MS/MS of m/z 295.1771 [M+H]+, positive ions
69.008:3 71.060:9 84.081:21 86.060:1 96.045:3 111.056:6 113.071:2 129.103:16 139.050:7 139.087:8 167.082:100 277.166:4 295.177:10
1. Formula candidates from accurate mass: C11H23FN4O4 (-1.7 ppm), C14H22N4O3 (+2.2 ppm), C14H30O2S2 (+3.7 ppm), C11H26N4O3S (-9.3 ppm); 13 CHNOPSFCl formulas within 10 ppm
2. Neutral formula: C14H22N4O3
3. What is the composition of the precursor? C14H23N4O3+
4. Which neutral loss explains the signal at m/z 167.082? C6H12N2O
5. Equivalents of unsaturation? 6
6. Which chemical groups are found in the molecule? amide, lactam
7. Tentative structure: CCc1noc(CCCC(=O)NC2CCCCNC2=O)n1
8. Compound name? 4-(3-ethyl-1,2,4-oxadiazol-5-yl)-N-(2-oxoazepan-3-yl)butanamide
9. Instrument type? Bruker timsTOF Pro 2
10. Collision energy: stepped 20/40/60 eV
11. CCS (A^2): 168.5
